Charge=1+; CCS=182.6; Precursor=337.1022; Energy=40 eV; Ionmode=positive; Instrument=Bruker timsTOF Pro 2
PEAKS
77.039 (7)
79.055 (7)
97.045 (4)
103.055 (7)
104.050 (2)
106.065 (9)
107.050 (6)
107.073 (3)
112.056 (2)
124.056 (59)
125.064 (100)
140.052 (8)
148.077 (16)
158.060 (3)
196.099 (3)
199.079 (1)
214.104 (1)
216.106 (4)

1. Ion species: [M+H]+
2. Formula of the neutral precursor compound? C16H17FN2O3S
3. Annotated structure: c1c(S(=O)(=O)Nc2ccc(C)c(F)c2)ccc(C)c1NC(C)=O
